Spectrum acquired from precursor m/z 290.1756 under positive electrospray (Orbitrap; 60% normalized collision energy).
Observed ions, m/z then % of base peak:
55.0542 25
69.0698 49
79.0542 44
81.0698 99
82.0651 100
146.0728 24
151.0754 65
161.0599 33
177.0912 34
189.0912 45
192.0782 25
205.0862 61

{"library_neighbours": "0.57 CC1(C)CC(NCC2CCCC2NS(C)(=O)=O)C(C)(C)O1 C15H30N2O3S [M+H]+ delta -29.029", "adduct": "[M+H]+", "neutral_mass": "289.1678", "formula": "C17H23NO3", "precursor_ion": "C17H24NO3+", "smiles": "COc1cc2c(cc1OC)C(=O)C(CC1CCNCC1)C2"}
